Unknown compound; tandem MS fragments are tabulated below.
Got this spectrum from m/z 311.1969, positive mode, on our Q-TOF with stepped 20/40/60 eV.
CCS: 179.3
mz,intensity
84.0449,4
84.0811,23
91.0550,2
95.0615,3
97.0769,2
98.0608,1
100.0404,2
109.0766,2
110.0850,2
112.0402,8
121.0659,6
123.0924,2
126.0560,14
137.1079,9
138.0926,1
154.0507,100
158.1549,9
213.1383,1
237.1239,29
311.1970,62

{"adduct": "[M+H]+", "diagnostic_ions": "84.0811 = tetrahydropyridinium (piperidine type)", "formula": "C16H26N2O4", "groups": "amide, imide, piperidine", "smiles": "CC(C)COC1CCN(C(=O)CCN2C(=O)CCC2=O)CC1"}
